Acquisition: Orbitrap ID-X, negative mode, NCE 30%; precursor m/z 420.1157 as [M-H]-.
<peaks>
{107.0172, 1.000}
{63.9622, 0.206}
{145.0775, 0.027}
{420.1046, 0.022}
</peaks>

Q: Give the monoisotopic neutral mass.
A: 421.1227
Q: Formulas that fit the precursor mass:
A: C14H23ClF3N3O6 (+0.5 ppm), C20H24ClN3O3S (+0.7 ppm), C29H15N3O (+3.5 ppm), C19H13F2N9O (+4.4 ppm), C21H25ClNO4P (+4.8 ppm); 100 CHNOPSFCl formulas within 5 ppm
Q: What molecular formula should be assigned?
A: C20H24ClN3O3S
Q: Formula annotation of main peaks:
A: 107.0172 C3H7O2S-; 63.9622 O2S-
Q: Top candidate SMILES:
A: c1cc(CNC(=O)Nc2ccc3c(c2)CCCN3S(=O)(=O)CCC)ccc1Cl
